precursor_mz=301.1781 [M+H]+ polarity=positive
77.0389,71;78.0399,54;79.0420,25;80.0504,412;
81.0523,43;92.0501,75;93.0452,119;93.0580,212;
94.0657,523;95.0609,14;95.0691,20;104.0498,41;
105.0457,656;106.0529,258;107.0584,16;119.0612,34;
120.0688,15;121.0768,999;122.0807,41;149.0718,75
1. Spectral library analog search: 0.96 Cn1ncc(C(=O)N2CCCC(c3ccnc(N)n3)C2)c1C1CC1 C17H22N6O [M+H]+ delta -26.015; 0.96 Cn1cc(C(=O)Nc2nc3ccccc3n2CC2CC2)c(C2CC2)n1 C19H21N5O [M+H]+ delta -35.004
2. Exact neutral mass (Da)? 300.1699
3. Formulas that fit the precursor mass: C12H21FN6O2 (-0.6 ppm), C7H22ClFN10 (+2.3 ppm), C17H23F3O (+2.4 ppm), C15H20N6O (+3.2 ppm); 22 CHNOPSFCl formulas within 10 ppm
4. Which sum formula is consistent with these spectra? C15H20N6O
5. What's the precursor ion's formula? C15H21N6O+
6. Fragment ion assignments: 121.0768 C7H9N2+; 105.0457 C6H5N2+; 93.0580 C6H7N+; 93.0452 C5H5N2+; 92.0501 C6H6N+
7. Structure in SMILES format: C1(n2c(C)nnc2CNC(=O)c2cnn(C)c2C2CC2)CC1
8. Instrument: Bruker timsTOF Pro 2
9. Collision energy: 60 eV
